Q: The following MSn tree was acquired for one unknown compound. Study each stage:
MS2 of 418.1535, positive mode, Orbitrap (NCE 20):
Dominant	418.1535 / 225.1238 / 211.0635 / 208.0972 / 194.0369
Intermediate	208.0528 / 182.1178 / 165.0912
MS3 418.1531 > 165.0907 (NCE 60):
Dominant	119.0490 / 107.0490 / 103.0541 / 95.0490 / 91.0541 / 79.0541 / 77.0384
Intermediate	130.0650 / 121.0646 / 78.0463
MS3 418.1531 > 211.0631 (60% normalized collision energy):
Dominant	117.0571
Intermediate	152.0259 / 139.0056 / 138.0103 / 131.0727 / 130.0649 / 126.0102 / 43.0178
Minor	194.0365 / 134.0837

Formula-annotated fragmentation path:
C21H25ClN3O4+ -(C11H12ClN3O2)-> C10H13O2+
C21H25ClN3O4+ -(C11H13NO3)-> C10H12ClN2O+
{"adduct": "[M+H]+", "formula": "C21H24ClN3O4", "smiles": "COc1ccc(CCNC(=O)NC2CC(=O)N(c3ccc(Cl)cc3)C2)cc1OC"}
